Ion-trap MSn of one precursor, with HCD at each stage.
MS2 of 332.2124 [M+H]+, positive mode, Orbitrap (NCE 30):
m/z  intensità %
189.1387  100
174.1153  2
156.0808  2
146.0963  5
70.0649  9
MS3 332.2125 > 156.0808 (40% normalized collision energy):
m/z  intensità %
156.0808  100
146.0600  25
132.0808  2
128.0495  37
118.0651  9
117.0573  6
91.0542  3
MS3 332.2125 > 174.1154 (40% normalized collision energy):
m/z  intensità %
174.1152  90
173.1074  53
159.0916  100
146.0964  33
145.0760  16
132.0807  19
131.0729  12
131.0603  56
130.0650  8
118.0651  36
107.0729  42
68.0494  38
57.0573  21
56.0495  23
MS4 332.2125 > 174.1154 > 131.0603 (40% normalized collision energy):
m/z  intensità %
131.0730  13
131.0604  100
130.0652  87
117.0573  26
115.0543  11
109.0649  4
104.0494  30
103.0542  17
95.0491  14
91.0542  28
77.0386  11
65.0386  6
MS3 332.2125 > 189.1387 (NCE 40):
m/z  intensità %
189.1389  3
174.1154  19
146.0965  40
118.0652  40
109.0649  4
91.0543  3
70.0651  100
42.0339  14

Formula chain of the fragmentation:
C22H26N3+ -(C11H16N2)-> C11H10N+
C22H26N3+ -(C11H12N)-> C11H14N2+ -(C3H7)-> C8H7N2+
C22H26N3+ -(C10H9N)-> C12H17N2+
formula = C22H25N3
smiles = c1cccc2ccc(CCN3CCN(c4cccc(C)c4)CC3)nc12
name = Centhaquine
